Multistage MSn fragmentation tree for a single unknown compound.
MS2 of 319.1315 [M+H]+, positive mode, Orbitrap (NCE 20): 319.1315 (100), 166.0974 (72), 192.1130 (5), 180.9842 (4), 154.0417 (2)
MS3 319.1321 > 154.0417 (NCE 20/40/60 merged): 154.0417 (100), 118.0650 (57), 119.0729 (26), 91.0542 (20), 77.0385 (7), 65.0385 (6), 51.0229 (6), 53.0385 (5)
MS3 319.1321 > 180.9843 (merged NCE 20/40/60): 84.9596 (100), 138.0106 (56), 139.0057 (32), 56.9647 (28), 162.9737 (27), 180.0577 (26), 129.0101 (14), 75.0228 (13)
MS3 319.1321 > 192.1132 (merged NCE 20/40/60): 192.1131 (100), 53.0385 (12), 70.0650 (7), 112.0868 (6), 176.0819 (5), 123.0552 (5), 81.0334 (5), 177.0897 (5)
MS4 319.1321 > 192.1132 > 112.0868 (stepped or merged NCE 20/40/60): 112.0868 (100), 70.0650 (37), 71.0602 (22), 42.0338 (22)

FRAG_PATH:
C16H20ClN4O+ -(C8H11N3O)-> C8H9ClN+
C16H20ClN4O+ -(C6H6ClN)-> C10H14N3O+ -(C5H4O)-> C5H10N3+
FORMULA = C16H19ClN4O
SMILES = CCc1cc(=O)nc(N2CCN(c3ccccc3Cl)CC2)[nH]1
